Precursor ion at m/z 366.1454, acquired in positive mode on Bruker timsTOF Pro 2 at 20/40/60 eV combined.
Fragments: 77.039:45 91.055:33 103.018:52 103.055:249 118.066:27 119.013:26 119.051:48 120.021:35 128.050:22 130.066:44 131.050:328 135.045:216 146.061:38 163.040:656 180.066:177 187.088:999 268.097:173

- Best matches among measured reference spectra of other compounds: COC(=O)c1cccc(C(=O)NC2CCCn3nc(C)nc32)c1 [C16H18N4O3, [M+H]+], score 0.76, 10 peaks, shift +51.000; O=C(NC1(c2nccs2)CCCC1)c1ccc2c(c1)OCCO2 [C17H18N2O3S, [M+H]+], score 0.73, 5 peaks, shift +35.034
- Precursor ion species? [M+H]+
- neutral_monoisotopic_mass: 365.1376
- Determine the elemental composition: C20H19N3O4
- Deduce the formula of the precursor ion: C20H20N3O4+
- Fragment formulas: 187.088 C11H11N2O+, 163.040 C9H7O3+, 135.045 C8H7O2+, 131.050 C9H7O+, 103.055 C8H7+
- Which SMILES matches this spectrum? COC(=O)c1cccc(C(=O)NC(Cc2nc(C)no2)c2ccccc2)c1
